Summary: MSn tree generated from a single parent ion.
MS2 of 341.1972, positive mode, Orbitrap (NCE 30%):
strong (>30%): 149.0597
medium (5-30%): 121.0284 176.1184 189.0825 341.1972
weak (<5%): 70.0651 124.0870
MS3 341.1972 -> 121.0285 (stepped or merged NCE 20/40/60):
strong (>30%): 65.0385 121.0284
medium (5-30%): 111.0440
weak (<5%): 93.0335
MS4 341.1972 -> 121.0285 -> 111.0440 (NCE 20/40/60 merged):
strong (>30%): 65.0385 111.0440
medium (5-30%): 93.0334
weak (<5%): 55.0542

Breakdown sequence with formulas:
C19H25N4O2+ -(C12H20N4)-> C7H5O2+
Precursor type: [M+H]+
Molecular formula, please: C19H24N4O2
Molecular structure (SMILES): CCOc1ccc(C(=O)NC2CCCN(c3ccc(C)nn3)C2)cc1
